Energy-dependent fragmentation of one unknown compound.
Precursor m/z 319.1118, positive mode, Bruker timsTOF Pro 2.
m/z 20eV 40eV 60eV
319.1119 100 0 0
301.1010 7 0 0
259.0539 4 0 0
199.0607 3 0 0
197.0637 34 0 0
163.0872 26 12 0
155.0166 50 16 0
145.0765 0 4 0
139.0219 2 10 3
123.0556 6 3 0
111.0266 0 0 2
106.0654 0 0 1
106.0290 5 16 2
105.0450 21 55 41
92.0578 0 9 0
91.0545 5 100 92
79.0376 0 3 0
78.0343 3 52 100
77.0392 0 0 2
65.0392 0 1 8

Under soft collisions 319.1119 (C16H19N2O3S+) leads; under hard collisions 78.0343 (C5H4N+) leads.
How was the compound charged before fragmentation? [M+H]+
Key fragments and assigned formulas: 197.0637 C10H13O2S+; 163.0872 C9H11N2O+; 155.0166 C7H7O2S+; 139.0219 C7H7OS+; 106.0290 C6H4NO+; 105.0450 C6H5N2+; 91.0545 C7H7+; 78.0343 C5H4N+
MolecularFormula: C16H18N2O3S
Assigned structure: Cc1ccc(S(=O)(=O)CC(C)NC(=O)c2ccccn2)cc1
Which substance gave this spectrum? N-[1-(4-methylbenzenesulfonyl)propan-2-yl]pyridine-2-carboxamide
